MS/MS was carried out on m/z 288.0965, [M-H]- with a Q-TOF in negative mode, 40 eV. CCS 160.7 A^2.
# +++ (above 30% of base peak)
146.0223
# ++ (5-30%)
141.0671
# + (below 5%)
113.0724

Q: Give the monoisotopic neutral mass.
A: 289.1038
Q: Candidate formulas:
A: C12H14F3N3O2 (-0.1 ppm), C15H13F2N3O (+3.8 ppm), C9H15F4N3O3 (-4.1 ppm), C11H19ClF3NO2 (-6.5 ppm), C8H10F3N9 (+9.2 ppm); 30 CHNOPSFCl formulas within 10 ppm
Q: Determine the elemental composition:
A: C12H14F3N3O2
Q: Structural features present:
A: amide; pyridine; trifluoromethyl
Q: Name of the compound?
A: N-(propan-2-yl)-2-{[2-(trifluoromethyl)pyridin-3-yl]formamido}acetamide
Q: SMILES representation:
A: CC(C)NC(=O)CNC(=O)c1cccnc1C(F)(F)F
